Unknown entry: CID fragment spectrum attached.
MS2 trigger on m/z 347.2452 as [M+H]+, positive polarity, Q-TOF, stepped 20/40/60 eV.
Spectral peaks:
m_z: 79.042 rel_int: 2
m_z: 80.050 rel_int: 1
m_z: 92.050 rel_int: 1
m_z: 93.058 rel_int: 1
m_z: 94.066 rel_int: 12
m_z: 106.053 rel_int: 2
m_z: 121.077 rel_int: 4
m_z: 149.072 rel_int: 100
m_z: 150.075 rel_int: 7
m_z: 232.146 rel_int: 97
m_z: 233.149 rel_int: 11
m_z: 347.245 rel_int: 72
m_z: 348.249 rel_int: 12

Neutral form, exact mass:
346.2369
Parent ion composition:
C19H31N4O2+
Fragment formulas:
232.146 C13H18N3O+; 149.072 C8H9N2O+; 94.066 C6H8N+
Propose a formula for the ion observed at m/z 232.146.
C13H18N3O+
The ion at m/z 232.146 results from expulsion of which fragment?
C6H13NO
Candidate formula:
C19H30N4O2
Q: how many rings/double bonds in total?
7
Which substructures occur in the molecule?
amide; tertiary amine; aniline nitrogen; pyridine; morpholine; pyrrolidine
Give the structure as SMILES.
CC1CN(CC2CCCN2C(=O)c2ccc(N(C)C)nc2)CC(C)O1
